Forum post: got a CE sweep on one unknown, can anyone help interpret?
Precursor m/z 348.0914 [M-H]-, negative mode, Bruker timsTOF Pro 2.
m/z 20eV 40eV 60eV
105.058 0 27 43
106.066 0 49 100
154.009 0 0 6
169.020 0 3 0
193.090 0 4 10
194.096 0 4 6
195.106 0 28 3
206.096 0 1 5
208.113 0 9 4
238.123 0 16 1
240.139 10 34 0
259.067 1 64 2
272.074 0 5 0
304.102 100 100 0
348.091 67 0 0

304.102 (C16H18NO3S-) is most intense at low collision energy but is overtaken by 106.066 (C7H8N-) at high collision energy.
fragments	304.102 C16H18NO3S-, 106.066 C7H8N-
formula	C17H19NO5S
smiles	COCCc1ccc(S(=O)(=O)Nc2cccc(C)c2C(=O)O)cc1
